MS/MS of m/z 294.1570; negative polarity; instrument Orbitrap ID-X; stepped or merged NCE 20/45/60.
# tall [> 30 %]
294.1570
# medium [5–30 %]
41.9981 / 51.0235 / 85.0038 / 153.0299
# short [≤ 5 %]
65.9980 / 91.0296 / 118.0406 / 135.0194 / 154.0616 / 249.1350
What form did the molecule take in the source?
[M-H]-
Which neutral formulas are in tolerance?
C13H21N5O3 (-0.6 ppm), C8H22ClN9O (+2.3 ppm), C12H25NO7 (+4.0 ppm); 6 CHNOPSFCl formulas within 5 ppm
Based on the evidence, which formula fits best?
C13H21N5O3
Write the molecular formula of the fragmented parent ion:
C13H20N5O3-
Fragment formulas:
154.0616 C6H8N3O2-; 153.0299 C6H5N2O3-; 135.0194 C6H3N2O2-; 51.0235 C4H3-; 41.9981 CNO-
Best-matching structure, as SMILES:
CCCc1[nH]nc(C(=O)N2CC(CN)CC2C)c1[N+](=O)[O-]
Identified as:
1-[5-methyl-1-(4-nitro-5-propyl-1H-pyrazole-3-carbonyl)pyrrolidin-3-yl]methanamine
